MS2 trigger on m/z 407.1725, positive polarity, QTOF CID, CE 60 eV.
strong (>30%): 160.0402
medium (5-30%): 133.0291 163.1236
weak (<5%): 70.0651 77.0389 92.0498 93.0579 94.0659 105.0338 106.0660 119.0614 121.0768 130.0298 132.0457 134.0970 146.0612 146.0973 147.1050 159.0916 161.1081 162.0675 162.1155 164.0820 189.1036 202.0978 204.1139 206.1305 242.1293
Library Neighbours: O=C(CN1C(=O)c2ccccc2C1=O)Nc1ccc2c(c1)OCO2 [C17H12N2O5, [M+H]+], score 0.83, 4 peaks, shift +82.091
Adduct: [M+H]+
Candidate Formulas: C22H22N4O4 (+2.8 ppm), C16H24F2N4O6 (-2.9 ppm), C19H32ClFN2S2 (-6.7 ppm), C19H24ClFN6O (-7.9 ppm); 147 CHNOPSFCl formulas within 10 ppm
Formula: C22H22N4O4
Diagnostic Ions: 105.0338 = benzoyl; 77.0389 = phenyl; 70.0651 = pyrrolinium (proline/pyrrolidine immonium)
Groups: amide; imide; aniline nitrogen; benzene ring; pyrrolidine
Smiles: NC(=O)c1ccc(N2CCCC2)c(NC(=O)CCN2C(=O)c3ccccc3C2=O)c1
